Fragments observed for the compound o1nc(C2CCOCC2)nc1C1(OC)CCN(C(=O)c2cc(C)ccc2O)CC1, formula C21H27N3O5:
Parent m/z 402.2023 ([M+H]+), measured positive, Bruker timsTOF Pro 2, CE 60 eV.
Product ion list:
Dominant [30-100%]: 135.045 [C8H7O2+]; 107.049 [C7H7O+]
Intermediate [5-30%]: 110.060 [C6H8NO+]; 83.049 [C5H7O+]; 79.055 [C6H7+]; 77.039 [C6H5+]
Minor [0-5%]: 98.060 [C5H8NO+]; 85.065 [C5H9O+]; 82.066 [C5H8N+]
Collision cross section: 194.7
